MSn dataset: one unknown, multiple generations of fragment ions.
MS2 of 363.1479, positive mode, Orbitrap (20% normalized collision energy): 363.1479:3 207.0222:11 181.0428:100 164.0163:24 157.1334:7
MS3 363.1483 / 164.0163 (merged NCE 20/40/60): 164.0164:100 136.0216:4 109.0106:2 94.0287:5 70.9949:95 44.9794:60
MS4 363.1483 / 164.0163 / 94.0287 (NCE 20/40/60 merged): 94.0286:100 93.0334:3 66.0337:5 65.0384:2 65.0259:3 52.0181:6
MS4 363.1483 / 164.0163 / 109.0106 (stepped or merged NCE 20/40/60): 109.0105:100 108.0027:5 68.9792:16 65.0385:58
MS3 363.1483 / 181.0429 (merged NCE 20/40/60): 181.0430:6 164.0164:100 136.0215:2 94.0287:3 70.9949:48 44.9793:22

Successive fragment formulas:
C17H23N4O3S+, minus C9H17N3O2 gives C8H6NOS+, minus C3H2S gives C5H4NO+
C17H23N4O3S+, minus C9H17N3O2 gives C8H6NOS+, minus C2HNO gives C6H5S+
C17H23N4O3S+, minus C9H14N2O2 gives C8H9N2OS+
{"adduct": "[M+H]+", "formula": "C17H22N4O3S", "smiles": "CC(=O)N1CCC(CNC(=O)NCc2csc(-c3ccco3)n2)CC1"}
